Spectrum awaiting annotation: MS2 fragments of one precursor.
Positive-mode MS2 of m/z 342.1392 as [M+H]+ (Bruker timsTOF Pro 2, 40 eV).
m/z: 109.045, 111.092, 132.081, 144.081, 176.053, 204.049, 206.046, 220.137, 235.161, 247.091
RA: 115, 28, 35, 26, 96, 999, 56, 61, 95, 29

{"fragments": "204.049 C11H10NOS+; 176.053 C10H10NS+", "formula": "C17H19N5OS", "rdbe": "11", "smiles": "Cc1cc(C)c2c(C)c(C(=O)NCCNc3cnccn3)sc2n1", "name": "3,4,6-trimethyl-N-{2-[(pyrazin-2-yl)amino]ethyl}thieno[2,3-b]pyridine-2-carboxamide"}
